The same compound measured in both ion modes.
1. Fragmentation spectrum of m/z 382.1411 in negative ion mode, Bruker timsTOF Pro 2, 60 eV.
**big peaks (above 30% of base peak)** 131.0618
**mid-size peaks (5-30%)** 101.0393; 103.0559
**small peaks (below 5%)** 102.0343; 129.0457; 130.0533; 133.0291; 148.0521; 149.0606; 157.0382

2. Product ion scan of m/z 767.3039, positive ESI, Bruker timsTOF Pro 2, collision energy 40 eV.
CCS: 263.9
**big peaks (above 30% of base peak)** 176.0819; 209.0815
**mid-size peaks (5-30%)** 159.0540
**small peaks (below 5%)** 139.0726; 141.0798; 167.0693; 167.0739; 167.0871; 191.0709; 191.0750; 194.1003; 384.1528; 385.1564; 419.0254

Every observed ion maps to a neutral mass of 383.1484 from 382.1411 as [M-H]-, 383.1483 from 767.3039 as [2M+H]+.
Which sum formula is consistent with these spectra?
C20H21N3O5
What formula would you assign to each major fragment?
from the [2M+H]+ precursor, 209.0815 C11H13O4+, 176.0819 C9H10N3O+, 167.0693 C9H11O3+, 159.0540 C9H7N2O+
Give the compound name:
3-(3,4-dimethoxyphenyl)-3-[2-(1H-indazol-3-yl)acetamido]propanoic acid
Can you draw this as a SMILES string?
COc1ccc(C(CC(=O)O)NC(=O)Cc2n[nH]c3ccccc23)cc1OC
